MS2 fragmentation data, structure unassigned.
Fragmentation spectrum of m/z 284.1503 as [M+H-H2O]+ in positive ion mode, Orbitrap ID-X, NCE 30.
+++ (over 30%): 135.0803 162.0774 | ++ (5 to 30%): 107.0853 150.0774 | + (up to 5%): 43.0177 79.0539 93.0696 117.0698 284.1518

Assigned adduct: [M+H-H2O]+. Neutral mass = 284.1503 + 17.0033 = 301.1536 Da.
Neutral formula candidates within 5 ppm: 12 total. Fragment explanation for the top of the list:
C15H19N5O2 -1.0 ppm, 100%
C7H21ClFN9O -1.9 ppm, 50%
C14H23NO6 +3.5 ppm, 53%
C12H20FN5O3 -4.7 ppm, 100%
Fragment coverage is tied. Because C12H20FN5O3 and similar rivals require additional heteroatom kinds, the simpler C15H19N5O2 is chosen (-1.0 ppm; RDBE 9).
Interpreting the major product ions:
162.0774 C7H8N5+, loss of C8H10O
150.0774 C6H8N5+, loss of C9H10O
135.0803 C9H11O+, loss of C6H7N5
107.0853 C8H11+, loss of C7H7N5O
43.0177 C2H3O+, loss of C13H15N5
Each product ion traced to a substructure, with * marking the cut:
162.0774 *CNc1ncnc2c1ncn2C
150.0774 *Nc1ncnc2c1ncn2C
135.0803 *CCC(*)c1cc(C)oc1C
Spectrum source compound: Cc1cc(C(O)CCNc2ncnc3c2ncn3C)c(C)o1, C15H19N5O2.
